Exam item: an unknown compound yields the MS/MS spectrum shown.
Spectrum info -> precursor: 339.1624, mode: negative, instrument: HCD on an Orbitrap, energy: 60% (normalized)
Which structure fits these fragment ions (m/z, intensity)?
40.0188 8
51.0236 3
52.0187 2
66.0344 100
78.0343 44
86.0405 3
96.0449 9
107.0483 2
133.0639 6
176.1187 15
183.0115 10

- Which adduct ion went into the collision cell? [M-H]-
- Candidate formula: C16H22F2N4O2
- Write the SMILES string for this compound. O=C(Nc1ccc(N2CCCCC2)nc1)N1CCOCC(F)(F)C1
